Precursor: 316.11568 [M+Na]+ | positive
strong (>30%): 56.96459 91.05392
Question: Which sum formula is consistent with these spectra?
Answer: C15H19NO5
Question: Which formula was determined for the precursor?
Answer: C15H19NNaO5+
Question: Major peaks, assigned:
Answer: 91.05392 C7H7+
Question: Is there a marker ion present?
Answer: 91.05392 = benzyl/tropylium
Question: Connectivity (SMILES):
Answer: c1ccc2c(c1)OC(C)CC2NC(=O)COCC(=O)OC
Question: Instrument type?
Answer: Orbitrap ID-X
Question: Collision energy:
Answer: NCE 60
